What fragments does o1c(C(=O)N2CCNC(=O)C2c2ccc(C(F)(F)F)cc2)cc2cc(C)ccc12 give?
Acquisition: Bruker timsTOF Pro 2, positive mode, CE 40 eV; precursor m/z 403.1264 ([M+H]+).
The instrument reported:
115.0533;4 = C9H7+, 159.0436;92 = C10H7O2+, 200.0690;4 = C10H9F3N+, 202.0874;100, 203.0703;4, 253.0572;7
CCS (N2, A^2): 193.7
